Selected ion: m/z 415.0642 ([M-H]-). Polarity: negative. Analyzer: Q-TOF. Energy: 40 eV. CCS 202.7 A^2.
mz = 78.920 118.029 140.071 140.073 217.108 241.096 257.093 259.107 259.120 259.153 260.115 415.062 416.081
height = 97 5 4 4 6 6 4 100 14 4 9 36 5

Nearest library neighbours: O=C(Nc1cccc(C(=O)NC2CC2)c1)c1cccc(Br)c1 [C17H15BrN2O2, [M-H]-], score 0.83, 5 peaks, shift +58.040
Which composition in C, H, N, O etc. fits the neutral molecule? C20H21BrN2O3
Fragment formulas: 260.115 C14H16N2O3-, 259.107 C14H15N2O3-, 241.096 C14H13N2O2-, 217.108 C13H15NO2-, 78.920 Br-
Best-matching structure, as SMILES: O=C(Nc1cccc(C(=O)NC2CCC(O)CC2)c1)c1cccc(Br)c1
